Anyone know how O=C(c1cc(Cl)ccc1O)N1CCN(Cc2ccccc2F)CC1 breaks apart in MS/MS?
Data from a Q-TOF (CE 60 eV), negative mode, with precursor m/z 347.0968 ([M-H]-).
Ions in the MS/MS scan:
95.0300	5	C6H4F-
125.9882	62	C6H3ClO-
126.9959	100	C6H4ClO-
151.9896	4	C7H3ClNO-
153.9831	8	C7H3ClO2-
170.0000	7	C7H5ClNO2-
219.0304	3
